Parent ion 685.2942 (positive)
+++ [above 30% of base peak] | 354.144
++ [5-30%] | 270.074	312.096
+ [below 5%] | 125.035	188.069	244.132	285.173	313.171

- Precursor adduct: [2M+Na]+
- Which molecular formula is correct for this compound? C17H21N3O4
- Annotate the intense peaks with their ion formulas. 312.096 C14H15N3NaO4+
- Structural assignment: CC(C)c1noc(CCC(=O)Nc2cccc(CCC(=O)O)c2)n1
- MS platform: Bruker timsTOF Pro 2
- Which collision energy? 60 eV
- Collision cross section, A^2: 244.8
